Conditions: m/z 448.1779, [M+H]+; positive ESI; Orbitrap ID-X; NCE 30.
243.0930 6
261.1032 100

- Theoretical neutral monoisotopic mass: 447.1707
- Formula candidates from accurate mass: C24H22FN5O3 (-0.1 ppm), C22H24F3N5S (+0.4 ppm), C21H23F2N5O4 (-2.7 ppm), C13H24F3N7O7 (+3.8 ppm); 90 CHNOPSFCl formulas within 5 ppm
- Formula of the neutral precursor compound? C24H22FN5O3
- Which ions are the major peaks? 243.0930 C14H12FN2O+
- In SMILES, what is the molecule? Cc1ccc(-n2nc(C(=O)Nc3cccc(C4(C)NC(=O)NC4=O)c3)c3c2CCC3)c(F)c1
